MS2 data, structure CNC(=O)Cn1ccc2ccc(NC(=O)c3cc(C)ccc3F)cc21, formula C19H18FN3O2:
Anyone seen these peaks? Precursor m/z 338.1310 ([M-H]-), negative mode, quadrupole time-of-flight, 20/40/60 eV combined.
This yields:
strong (>30%): 171.0568 [C10H7N2O-] 228.0783 [C12H10N3O2-] 338.1314 [C19H17FN3O2-]
medium (5-30%): 89.0402 [C7H5-] 109.0459 [C7H6F-]
weak (<5%): 157.0419
